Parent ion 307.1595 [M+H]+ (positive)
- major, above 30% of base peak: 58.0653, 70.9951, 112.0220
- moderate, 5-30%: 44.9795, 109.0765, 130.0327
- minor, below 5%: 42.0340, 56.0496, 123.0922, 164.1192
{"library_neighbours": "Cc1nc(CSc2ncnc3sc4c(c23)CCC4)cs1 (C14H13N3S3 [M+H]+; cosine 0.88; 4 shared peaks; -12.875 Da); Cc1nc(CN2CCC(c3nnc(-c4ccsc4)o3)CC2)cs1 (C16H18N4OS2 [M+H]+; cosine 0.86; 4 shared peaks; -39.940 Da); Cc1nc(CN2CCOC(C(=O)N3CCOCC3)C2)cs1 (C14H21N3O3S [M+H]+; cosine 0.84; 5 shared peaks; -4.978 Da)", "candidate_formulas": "C16H28Cl2O (+1.6 ppm), C15H28ClO2P (+2.2 ppm), C15H22N4OS (+2.6 ppm), C13H24FN2O3P (+4.5 ppm); 12 CHNOPSFCl formulas within 5 ppm", "formula": "C15H22N4OS", "precursor_ion": "C15H23N4OS+", "smiles": "Cc1nc(Cn2nc(C)c(C3COCCN3C)c2C)cs1", "instrument": "Orbitrap ID-X", "collision_energy": "NCE 60"}
